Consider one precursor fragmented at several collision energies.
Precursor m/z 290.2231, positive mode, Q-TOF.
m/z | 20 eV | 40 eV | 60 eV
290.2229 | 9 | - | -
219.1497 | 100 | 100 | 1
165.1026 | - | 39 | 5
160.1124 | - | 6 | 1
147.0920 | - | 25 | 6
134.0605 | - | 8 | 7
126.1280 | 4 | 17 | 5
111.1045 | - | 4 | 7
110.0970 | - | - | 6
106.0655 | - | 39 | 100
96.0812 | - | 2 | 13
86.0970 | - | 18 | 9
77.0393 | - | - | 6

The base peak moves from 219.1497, C13H19N2O+, at the lowest energy to 106.0655, C7H8N+, at the highest.
1. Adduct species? [M+H]+
2. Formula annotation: C17H27N3O
3. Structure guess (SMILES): CN(C(=O)CCc1ccncc1)C(C)(C)CN1CCCC1
